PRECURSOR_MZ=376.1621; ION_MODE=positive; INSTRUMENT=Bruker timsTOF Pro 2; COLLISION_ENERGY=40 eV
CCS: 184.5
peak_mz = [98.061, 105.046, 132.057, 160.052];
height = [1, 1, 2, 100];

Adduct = [M+H]+
Neutral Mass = 375.1543
Candidate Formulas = C17H21N5O5 (+1.5 ppm), C14H22F5N3O3 (-8.8 ppm), C15H28F3NO2S2 (+9.2 ppm); 83 CHNOPSFCl formulas within 10 ppm
Formula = C17H21N5O5
Fragments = 160.052 C8H6N3O+
Smiles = CC(=O)N(CC(=O)O)CC1CN(C(=O)c2cnn3ccc(C)nc23)CCO1
